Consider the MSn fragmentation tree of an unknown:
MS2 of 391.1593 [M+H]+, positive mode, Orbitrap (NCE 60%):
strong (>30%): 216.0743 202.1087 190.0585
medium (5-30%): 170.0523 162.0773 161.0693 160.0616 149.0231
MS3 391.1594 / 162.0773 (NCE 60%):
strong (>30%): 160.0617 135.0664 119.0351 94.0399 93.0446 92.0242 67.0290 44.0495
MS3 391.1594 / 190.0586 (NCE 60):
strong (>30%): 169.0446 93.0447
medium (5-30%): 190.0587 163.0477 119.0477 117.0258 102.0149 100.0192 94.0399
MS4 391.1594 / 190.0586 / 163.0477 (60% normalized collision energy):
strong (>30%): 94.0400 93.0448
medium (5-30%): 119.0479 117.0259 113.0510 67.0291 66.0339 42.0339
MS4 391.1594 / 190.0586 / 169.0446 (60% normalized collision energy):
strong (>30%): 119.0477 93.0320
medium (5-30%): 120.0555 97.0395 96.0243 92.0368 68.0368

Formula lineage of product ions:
C17H18F3N8+, minus C10H10F3N3 gives C7H8N5+
C17H18F3N8+, minus C10H11N5 gives C7H7F3N3+, minus CHN gives C6H6F3N2+
C17H18F3N8+, minus C10H11N5 gives C7H7F3N3+, minus FH2 gives C7H5F2N3+
1. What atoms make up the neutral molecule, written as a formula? C17H17F3N8
2. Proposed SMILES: FC(F)(F)c1ccnc(N2CCN(c3ncnc4c3ncn4C3CC3)CC2)n1
